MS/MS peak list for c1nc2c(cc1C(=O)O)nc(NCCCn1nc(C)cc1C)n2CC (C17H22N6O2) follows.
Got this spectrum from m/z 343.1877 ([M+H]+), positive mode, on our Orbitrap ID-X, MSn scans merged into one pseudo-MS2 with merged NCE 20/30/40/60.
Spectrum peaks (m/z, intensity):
major, 30-100%:
137.1073, 191.0564, 219.0878, 247.1188
moderate, 5-30%:
42.0339, 68.0494, 78.0338, 93.0448, 109.0761, 118.0400, 120.0557, 145.0510, 147.0666, 163.0615
minor, 0-5%:
119.0479, 173.0824
